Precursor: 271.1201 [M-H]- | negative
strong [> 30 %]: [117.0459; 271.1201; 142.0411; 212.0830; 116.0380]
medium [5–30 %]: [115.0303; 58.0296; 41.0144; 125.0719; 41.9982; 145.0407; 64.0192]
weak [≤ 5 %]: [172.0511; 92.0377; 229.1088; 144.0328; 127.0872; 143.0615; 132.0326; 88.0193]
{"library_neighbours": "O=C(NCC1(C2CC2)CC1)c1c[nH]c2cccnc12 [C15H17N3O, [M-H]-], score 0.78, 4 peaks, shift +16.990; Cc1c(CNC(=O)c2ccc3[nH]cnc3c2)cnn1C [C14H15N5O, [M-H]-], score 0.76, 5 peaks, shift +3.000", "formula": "C14H16N4O2", "precursor_ion": "C14H15N4O2-", "fragments": "212.0830 C12H10N3O-; 142.0411 C8H4N3-; 117.0459 C7H5N2-; 116.0380 C7H4N2-; 115.0303 C7H3N2-", "diagnostic_ions": "41.9982 = cyanate", "smiles": "CC(=O)NC1CCN(C(=O)c2ccc3nc[nH]c3c2)C1", "instrument": "Orbitrap ID-X, MSn scans merged into one pseudo-MS2", "collision_energy": "stepped or merged NCE 20/40/45/60"}
